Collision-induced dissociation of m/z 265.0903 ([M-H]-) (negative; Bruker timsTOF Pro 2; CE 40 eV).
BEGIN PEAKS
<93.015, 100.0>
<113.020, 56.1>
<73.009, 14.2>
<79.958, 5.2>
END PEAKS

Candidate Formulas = C14H18O3S (-0.3 ppm), C12H12F2N4O (-1.3 ppm), C9H13F3N4O2 (-5.6 ppm), C12H17F3OS (+8.9 ppm); 22 CHNOPSFCl formulas within 10 ppm
Formula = C12H12F2N4O
Smiles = n1cn(CC)c(CNC(=O)c2cc(F)ccc2F)n1
